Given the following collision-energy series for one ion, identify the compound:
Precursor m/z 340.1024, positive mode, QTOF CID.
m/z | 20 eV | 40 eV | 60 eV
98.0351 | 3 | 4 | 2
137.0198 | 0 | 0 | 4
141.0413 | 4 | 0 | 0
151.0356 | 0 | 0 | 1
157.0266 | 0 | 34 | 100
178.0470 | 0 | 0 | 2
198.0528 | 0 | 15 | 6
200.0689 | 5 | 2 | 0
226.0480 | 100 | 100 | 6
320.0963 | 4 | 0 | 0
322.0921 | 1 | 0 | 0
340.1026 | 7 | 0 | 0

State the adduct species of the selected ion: [M+H]+. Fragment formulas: 226.0480 C11H7F3NO+; 198.0528 C10H7F3N+. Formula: C14H12F3N5O2. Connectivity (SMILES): Cn1c(C(=O)NCc2n[nH]c(=O)[nH]2)cc2cc(C(F)(F)F)ccc21. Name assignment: 1-methyl-N-[(5-oxo-4,5-dihydro-1H-1,2,4-triazol-3-yl)methyl]-5-(trifluoromethyl)-1H-indole-2-carboxamide.
